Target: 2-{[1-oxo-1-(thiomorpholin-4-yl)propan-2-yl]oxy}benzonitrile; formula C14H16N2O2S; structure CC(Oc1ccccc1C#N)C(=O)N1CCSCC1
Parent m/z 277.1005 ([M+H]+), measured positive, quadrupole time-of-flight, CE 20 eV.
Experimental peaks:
146.0605 100
277.1012 72
102.0375 32
130.0690 28
104.0532 28
159.0716 11
131.0401 7
158.0637 4
119.0494 4
